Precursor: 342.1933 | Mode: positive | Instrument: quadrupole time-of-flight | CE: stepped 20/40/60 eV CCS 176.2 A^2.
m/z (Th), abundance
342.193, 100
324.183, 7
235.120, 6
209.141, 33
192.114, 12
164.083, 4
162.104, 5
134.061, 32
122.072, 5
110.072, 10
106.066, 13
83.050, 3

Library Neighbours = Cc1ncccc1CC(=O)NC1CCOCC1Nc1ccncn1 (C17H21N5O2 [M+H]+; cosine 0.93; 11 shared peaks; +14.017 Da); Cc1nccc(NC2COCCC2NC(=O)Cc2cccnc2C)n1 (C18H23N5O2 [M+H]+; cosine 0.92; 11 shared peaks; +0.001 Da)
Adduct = [M+H]+
Formula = C18H23N5O2
Precursor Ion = C18H24N5O2+
Smiles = Cc1nccc(NC2COCCC2NC(=O)Cc2cnccc2C)n1
Name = 2-(4-methylpyridin-3-yl)-N-[(3S,4S)-3-[(2-methylpyrimidin-4-yl)amino]oxan-4-yl]acetamide
